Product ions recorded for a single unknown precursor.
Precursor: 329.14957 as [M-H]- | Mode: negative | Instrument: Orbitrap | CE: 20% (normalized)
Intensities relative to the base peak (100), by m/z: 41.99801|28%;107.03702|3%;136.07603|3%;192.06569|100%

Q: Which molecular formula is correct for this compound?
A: C18H22N2O4
Q: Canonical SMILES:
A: CCOc1ccc(NC(=O)NCC2(O)CCCc3occc32)cc1
